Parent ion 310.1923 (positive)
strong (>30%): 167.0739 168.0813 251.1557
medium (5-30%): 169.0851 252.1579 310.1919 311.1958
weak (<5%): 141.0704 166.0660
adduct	[M+H]+
candidate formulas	C19H23N3O (+2.9 ppm), C13H25F2N3O3 (-4.4 ppm), C11H27N5O3S (+5.1 ppm); 14 CHNOPSFCl formulas within 10 ppm
formula	C19H23N3O
fragments	251.1557 C17H19N2+, 168.0813 C12H10N+, 167.0739 C12H9N+
rdbe	10
smiles	CNC(=O)C1CCCCN1Cc1cccc(-c2ccccn2)c1
instrument	Bruker timsTOF Pro 2
collision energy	20/40/60 eV combined
ccs	170.0
